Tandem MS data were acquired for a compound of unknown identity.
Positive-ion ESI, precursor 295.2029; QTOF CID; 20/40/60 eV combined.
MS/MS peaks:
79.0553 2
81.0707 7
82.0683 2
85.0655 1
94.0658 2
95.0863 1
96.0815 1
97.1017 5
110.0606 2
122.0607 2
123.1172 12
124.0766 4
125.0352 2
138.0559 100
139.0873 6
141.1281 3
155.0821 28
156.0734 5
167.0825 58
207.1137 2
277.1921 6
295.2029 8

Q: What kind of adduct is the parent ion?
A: [M+H]+
Q: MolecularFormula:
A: C16H26N2O3
Q: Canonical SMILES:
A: CC(C)c1cc(C(=O)NCC2CCOC2C(C)(C)C)no1
